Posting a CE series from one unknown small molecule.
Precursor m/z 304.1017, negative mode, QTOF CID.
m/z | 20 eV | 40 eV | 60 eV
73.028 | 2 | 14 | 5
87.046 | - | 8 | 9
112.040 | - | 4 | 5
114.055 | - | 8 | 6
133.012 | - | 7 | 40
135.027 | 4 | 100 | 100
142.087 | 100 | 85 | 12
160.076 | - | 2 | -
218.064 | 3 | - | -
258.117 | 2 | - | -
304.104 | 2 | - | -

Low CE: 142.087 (C7H12NO2-) most intense. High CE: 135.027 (C8H7S-) most intense.
By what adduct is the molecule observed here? [M-H]-
Formula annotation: C16H19NO3S
Structure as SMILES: CC(CN(C(=O)C1CSc2ccccc21)C1CC1)C(=O)O
Can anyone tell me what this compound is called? 3-[N-cyclopropyl-1-(2,3-dihydro-1-benzothiophen-3-yl)formamido]-2-methylpropanoic acid
